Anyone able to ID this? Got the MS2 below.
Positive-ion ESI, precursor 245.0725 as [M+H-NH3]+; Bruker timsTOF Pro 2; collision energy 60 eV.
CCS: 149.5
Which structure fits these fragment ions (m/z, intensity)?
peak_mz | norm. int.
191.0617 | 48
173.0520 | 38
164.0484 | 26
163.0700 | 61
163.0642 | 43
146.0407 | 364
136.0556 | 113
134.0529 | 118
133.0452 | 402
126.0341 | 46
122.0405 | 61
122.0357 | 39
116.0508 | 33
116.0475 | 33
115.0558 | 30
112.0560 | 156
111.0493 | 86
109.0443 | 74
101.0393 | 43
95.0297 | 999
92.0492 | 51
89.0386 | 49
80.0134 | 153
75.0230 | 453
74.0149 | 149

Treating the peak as [M+H-NH3]+ leaves a neutral of 245.0725 + 16.0193 = 261.0918 Da.
The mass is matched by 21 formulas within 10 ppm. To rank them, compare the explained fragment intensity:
C13H12FN3O2 +1.6 ppm, 97%
C10H13F2N3O3 -2.8 ppm, 86%
C5H14ClF2N7O +0.5 ppm, 79%
C8H13ClFN7 +4.9 ppm, 72%
C11H17FNO3P -4.7 ppm, 69%
Highest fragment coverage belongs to C13H12FN3O2, which deviates by +1.6 ppm and has RDBE 9.
Proposed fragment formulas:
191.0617 C10H8FN2O+, loss of C3H2O
173.0520 C10H6FN2+, loss of C3H4O2
109.0443 C7H6F+, loss of C6H4N2O2; fluorobenzyl
95.0297 C6H4F+, loss of C7H6N2O2
80.0134 C4H2NO+, loss of C9H8FNO
75.0230 C6H3+, loss of C7H7FN2O2
74.0149 C6H2+, loss of C7H8FN2O2
Fragment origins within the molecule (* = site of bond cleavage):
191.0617 *n1nc(-c2ccc(F)cc2)ccc1=O
95.0297 *c1ccc(F)cc1
75.0230 *c1ccc(*)cc1
74.0149 *c1ccc(*)cc1
The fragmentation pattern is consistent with NC(=O)CCn1nc(-c2ccc(F)cc2)ccc1=O, formula C13H12FN3O2.
